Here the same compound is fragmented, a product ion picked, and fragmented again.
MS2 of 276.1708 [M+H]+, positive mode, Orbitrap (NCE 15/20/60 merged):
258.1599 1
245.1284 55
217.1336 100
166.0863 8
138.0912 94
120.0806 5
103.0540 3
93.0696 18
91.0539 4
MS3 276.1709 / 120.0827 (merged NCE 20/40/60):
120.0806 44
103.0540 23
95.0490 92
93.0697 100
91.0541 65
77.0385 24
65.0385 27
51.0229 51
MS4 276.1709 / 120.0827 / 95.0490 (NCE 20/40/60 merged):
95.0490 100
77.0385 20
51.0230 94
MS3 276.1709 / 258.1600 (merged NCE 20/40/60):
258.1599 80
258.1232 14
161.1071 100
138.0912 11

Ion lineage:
C15H22N3O2+, minus H2O gives C15H20N3O+
FORMULA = C15H21N3O2
SMILES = CNC(=O)C1CCCN1C(=O)c1ccc(C(C)C)cn1
